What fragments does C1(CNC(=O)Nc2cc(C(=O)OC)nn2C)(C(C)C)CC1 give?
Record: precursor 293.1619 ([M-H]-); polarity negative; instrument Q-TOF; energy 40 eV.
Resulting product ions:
major, above 30% of base peak: 139.039 154.062 [C6H8N3O2-] | moderate, 5-30%: 152.046 [C6H6N3O2-] | minor, below 5%: 110.025 [C5H4NO2-]
